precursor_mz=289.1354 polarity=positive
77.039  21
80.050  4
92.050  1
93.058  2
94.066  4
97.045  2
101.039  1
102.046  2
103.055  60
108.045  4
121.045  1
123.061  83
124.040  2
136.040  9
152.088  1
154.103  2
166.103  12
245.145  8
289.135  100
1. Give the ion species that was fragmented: [M+H]+
2. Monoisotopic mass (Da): 288.1274
3. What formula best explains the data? C16H17FN2O2
4. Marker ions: 77.039 = phenyl
5. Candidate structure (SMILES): CN(CCc1ccc(F)cc1)Cc1ncccc1C(=O)O
6. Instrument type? Bruker timsTOF Pro 2
7. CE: stepped 20/40/60 eV
8. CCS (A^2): 160.7
